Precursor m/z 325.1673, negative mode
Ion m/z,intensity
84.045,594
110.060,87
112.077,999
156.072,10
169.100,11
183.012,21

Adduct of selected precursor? [M-H]-. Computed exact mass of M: 326.1743. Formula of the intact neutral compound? C18H22N4O2. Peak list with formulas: 112.077 C6H10NO-; 110.060 C6H8NO-; 84.045 C4H6NO-. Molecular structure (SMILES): CNC(=O)C1(C(=O)N(C)Cc2nc(-c3ccccc3)c[nH]2)CCC1. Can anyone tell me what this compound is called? N'1,N1-dimethyl-N1-[(4-phenyl-1H-imidazol-2-yl)methyl]cyclobutane-1,1-dicarboxamide. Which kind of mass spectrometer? Bruker timsTOF Pro 2. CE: 60 eV. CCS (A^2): 181.2.
